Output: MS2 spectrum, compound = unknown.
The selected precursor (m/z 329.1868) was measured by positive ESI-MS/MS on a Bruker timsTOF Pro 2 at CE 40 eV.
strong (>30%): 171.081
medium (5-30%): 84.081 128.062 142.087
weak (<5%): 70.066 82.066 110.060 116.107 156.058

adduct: [M+H]+
neutral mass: 328.1787
precursor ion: C19H25N2O3+
fragments: 171.081 C12H11O+; 142.087 C7H12NO2+; 84.081 C5H10N+
diagnostic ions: 84.081 = tetrahydropyridinium (piperidine type)
formula: C19H24N2O3
rdbe: 9
groups: methoxy; urea; benzene ring; piperidine
smiles: COc1ccc2cc(CNC(=O)N3CCCC(OC)C3)ccc2c1
